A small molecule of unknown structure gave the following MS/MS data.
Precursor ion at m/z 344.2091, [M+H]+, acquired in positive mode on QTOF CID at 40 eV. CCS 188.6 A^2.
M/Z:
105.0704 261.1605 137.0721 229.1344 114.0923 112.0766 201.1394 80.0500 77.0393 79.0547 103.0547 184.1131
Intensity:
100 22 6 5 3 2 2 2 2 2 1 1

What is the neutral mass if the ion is [M+H]+? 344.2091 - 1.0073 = 343.2018 Da.
How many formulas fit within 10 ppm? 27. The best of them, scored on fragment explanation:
C15H26FN5O3 -0.4 ppm, 100%
C18H25N5O2 +2.9 ppm, 100%
C18H33NOS2 +4.3 ppm, 90%
C13H26ClN9 +5.4 ppm, 94%
C13H23F2N9 -7.6 ppm, 92%
Result: C18H25N5O2 (+2.9 ppm, RDBE 9). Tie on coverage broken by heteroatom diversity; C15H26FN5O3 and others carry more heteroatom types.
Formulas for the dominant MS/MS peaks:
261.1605 C15H21N2O2+, loss of C3H5N3
229.1344 C14H17N2O+, loss of C4H9N3O
137.0721 C7H9N2O+, loss of C11H17N3O
105.0704 C8H9+, loss of C10H17N5O2
Possible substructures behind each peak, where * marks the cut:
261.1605 *C1CC(OC)CN1CC(=O)NCc1ccccc1C
229.1344 *C1CC(*)N(CC(=O)NCc2ccccc2C)C1
105.0704 *Cc1ccccc1C
Solution: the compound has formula C18H25N5O2 and SMILES COC1CC(c2nncn2C)N(CC(=O)NCc2ccccc2C)C1.
